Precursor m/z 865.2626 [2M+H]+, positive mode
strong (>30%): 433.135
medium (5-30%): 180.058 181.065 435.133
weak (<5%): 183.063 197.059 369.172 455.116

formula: C22H25ClN2O3S
smiles: CC(=O)N1CCc2ccc(S(=O)(=O)N3CC(C)(C)c4c(Cl)cccc43)cc2CC1
instrument: Bruker timsTOF Pro 2
collision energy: 40 eV
ccs: 282.1
